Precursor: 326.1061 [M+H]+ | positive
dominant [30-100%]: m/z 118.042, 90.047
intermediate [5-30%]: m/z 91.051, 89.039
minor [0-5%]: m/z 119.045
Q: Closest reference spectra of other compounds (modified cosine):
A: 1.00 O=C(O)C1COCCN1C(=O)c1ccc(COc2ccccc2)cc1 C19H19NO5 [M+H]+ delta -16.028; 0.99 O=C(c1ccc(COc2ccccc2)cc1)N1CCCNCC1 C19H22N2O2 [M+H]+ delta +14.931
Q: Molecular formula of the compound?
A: C15H19NO5S
Q: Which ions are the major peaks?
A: 118.042 C8H6O+; 90.047 C7H6+; 89.039 C7H5+
Q: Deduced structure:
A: COC(=O)C1CCCN1C(=O)c1cccc(CS(C)(=O)=O)c1
Q: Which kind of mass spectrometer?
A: Bruker timsTOF Pro 2
Q: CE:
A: 60 eV
Q: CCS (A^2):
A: 172.9
